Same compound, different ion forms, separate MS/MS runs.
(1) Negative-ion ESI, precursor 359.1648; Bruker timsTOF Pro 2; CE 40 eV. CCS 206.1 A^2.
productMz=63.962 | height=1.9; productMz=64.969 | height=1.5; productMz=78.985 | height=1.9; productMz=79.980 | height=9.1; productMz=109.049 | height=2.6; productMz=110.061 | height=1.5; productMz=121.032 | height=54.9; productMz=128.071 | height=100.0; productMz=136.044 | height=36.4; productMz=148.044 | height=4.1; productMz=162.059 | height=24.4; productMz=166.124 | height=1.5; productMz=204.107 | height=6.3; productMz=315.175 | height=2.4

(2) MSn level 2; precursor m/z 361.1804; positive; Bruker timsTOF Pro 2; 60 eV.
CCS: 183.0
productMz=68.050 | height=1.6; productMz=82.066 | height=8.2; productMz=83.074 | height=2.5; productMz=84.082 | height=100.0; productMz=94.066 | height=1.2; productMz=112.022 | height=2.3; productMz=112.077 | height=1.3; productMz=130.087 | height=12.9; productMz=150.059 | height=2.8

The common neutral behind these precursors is 360.1721 from 359.1648 as [M-H]-; 360.1731 from 361.1804 as [M+H]+.
Q: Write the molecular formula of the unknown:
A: C16H28N2O5S
Q: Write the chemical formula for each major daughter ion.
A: from the [M-H]- precursor, 162.059 C6H12NO2S-, 136.044 C4H10NO2S-, 128.071 C6H10NO2-, 121.032 C4H9O2S-, 79.980 H2NO2S-
Q: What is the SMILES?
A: CCCCS(=O)(=O)N1CCC(C(=O)N2CCCCC2C(=O)O)CC1
